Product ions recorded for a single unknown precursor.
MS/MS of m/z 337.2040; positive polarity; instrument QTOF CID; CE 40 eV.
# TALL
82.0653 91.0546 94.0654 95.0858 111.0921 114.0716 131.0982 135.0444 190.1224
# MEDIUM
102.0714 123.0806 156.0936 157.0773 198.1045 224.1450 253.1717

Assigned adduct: [M+H]+. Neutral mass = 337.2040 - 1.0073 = 336.1967 Da.
Searched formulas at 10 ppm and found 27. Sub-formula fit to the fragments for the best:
C10H25FN10S -0.3 ppm, 88%
C17H25FN4O2 +1.7 ppm, 100%
C10H22F2N10O +6.3 ppm, 93%
Fragment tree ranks C17H25FN4O2 first (+1.7 ppm, RDBE 7).
With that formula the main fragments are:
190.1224 C12H16NO+, loss of C5H10FN3O
131.0982 C6H12FN2+, loss of C11H14N2O2
114.0716 C6H9FN+, loss of C11H17N3O2
111.0921 C6H11N2+, loss of C11H15FN2O2
102.0714 C5H9FN+, loss of C12H17N3O2
95.0858 C7H11+, loss of C10H15FN4O2
94.0654 C6H8N+, loss of C11H18FN3O2
91.0546 C7H7+, loss of C10H19FN4O2
82.0653 C5H8N+, loss of C12H18FN3O2
Structure: Cc1nc(CN2CC(F)CC2CNC(=O)CC2=CCCCC2)no1 (C17H25FN4O2).
